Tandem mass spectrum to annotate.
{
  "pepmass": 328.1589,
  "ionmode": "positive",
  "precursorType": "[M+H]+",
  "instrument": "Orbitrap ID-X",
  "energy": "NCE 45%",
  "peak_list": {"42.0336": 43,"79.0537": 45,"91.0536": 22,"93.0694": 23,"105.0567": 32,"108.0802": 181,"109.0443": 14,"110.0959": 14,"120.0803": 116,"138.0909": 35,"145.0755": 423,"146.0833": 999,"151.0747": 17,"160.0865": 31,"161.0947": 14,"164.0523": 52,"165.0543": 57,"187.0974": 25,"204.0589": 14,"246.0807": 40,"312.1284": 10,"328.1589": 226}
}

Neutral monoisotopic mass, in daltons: 327.1518
Ion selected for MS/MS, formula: C17H22N5S+
What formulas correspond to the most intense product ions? 246.0807 C11H12N5S+; 120.0803 C8H10N+; 108.0802 C7H10N+; 105.0567 C7H7N+; 79.0537 C6H7+; 42.0336 C2H4N+
Fragment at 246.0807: C11H12N5S+
Q: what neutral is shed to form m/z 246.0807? C6H10
Deduce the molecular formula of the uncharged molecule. C17H21N5S
How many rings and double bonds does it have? 10
Structural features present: aniline nitrogen; benzene ring
Structural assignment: c1cc(-c2nn3c(C4CCCCC4)nnc3s2)cc(N(C)C)c1
